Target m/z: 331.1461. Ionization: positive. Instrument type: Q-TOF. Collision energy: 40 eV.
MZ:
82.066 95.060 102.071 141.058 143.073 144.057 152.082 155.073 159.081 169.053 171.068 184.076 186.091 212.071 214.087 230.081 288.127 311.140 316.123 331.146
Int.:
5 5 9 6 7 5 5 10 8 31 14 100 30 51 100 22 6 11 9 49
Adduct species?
[M+H]+
What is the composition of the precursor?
C18H20FN2O3+
Which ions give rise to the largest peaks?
212.071 C13H10NO2+; 186.091 C12H12NO+; 184.076 C12H10NO+; 171.068 C11H9NO+; 169.053 C11H7NO+
Which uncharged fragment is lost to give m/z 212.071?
C5H10FNO
Which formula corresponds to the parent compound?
C18H19FN2O3
Common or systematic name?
[(2S,4S)-4-fluoro-1-[5-(4-methoxyphenyl)pyridine-3-carbonyl]pyrrolidin-2-yl]methanol
Report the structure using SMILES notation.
COc1ccc(-c2cncc(C(=O)N3CC(F)CC3CO)c2)cc1
